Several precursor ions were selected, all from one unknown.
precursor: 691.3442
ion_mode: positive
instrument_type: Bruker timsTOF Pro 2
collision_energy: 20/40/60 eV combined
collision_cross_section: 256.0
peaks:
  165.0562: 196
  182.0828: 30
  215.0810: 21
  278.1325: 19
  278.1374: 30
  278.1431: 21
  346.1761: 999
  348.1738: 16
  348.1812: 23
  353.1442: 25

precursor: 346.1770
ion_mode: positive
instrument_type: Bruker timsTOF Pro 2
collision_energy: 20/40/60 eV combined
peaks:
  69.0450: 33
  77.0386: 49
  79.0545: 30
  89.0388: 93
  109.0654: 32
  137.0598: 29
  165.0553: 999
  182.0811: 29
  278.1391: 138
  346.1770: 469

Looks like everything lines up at 345.1685 from 691.3442 as [2M+H]+; 345.1697 from 346.1770 as [M+H]+ neutral.
Provide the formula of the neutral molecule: C18H23N3O4
MS2 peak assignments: from the [M+H]+ precursor, 278.1391 C15H20NO4+; 165.0553 C9H9O3+; 89.0388 C7H5+; 77.0386 C6H5+; 69.0450 C3H5N2+
What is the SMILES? c1(C(=O)NC2CC(Cn3ccnc3)CC2O)ccc(CO)cc1OC
